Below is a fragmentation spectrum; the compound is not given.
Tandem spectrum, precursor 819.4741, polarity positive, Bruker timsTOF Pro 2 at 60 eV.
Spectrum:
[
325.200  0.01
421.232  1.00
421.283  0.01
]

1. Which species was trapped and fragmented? [2M+Na]+
2. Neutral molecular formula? C21H30N6O2
3. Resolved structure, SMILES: CC(C)C(=O)N1CCC(C(=O)Nc2cc(C(C)(C)C)nn2-c2ncccn2)CC1
